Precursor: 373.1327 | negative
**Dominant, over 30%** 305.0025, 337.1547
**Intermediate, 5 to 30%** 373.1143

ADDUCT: [M+Cl]-
NEUTRAL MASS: 338.1630
FORMULA: C20H22N2O3
NEUTRAL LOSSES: ClH (hydrogen chloride) to 337.1547
GROUPS: amide, benzene ring
SMILES: Cc1cccc(OCC(=O)Nc2cccc(NC(=O)C3CC3)c2C)c1
INSTRUMENT: Orbitrap ID-X
COLLISION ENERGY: 15% (normalized)
